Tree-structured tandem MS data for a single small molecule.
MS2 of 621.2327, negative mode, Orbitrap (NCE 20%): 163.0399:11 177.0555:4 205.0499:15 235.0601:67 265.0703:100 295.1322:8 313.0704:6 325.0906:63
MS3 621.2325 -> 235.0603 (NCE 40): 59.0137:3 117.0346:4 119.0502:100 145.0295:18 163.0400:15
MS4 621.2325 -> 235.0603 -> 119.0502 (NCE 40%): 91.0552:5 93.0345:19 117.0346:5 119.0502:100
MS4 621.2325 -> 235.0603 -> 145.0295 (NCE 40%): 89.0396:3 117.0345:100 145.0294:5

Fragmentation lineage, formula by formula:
C34H37O11- -(C22H26O6)-> C12H11O5- -(C4H4O4)-> C8H7O-
C34H37O11- -(C22H26O6)-> C12H11O5- -(C3H6O3)-> C9H5O2-
adduct	[M-H]-
formula	C34H38O11
smiles	O=C(CCc1ccc(O)cc1)CC(CCc1ccc(O)cc1)OC1OC(COC(=O)C=Cc2ccc(O)cc2)C(O)C(O)C1O
